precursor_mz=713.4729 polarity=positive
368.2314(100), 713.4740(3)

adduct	[2M+Na]+
neutral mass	345.2416
formula	C20H31N3O2
fragments	368.2314 C20H31N3NaO2+
instrument	Bruker timsTOF Pro 2
collision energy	20 eV
ccs	271.6
